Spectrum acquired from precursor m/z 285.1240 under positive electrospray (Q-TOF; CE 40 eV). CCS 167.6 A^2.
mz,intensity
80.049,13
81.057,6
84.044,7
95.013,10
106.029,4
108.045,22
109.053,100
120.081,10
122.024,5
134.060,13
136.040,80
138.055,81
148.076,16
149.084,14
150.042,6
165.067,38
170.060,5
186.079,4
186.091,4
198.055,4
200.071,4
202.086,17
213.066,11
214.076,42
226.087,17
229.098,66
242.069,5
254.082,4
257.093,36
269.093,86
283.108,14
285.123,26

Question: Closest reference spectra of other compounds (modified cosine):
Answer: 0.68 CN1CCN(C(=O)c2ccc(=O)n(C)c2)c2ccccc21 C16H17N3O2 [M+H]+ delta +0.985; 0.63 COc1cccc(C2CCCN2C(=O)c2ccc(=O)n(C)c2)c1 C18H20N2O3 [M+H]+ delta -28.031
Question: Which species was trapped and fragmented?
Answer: [M+H]+
Question: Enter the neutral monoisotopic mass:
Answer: 284.1161
Question: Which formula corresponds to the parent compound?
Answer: C16H16N2O3
Question: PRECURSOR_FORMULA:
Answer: C16H17N2O3+
Question: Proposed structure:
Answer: Cc1ccc2c(c1)OCCN2C(=O)c1ccc(=O)n(C)c1
